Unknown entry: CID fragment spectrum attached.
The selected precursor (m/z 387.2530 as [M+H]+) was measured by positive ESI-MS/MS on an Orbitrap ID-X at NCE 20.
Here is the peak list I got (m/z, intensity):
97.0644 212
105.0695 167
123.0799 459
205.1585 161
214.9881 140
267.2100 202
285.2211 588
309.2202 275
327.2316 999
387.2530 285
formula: C24H34O4
smiles: CC(=O)OC1(C(C)=O)CCC2C3CC(C)C4=CC(=O)CCC4(C)C3CCC21C
name: Medroxyprogesterone Acetate,(S)
